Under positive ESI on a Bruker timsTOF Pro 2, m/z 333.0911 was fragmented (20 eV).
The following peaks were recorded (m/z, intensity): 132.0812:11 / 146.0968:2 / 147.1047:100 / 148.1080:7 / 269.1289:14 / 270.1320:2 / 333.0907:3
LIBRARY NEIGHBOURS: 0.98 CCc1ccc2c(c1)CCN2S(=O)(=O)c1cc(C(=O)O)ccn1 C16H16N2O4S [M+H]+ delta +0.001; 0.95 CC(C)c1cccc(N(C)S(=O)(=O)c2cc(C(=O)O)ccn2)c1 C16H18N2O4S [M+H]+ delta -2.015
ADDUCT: [M+H]+
FORMULA: C16H16N2O4S
SMILES: CC1(C)CN(S(=O)(=O)c2cc(C(=O)O)ccn2)c2ccccc21
NAME: 2-[(3,3-dimethyl-2,3-dihydro-1H-indol-1-yl)sulfonyl]pyridine-4-carboxylic acid
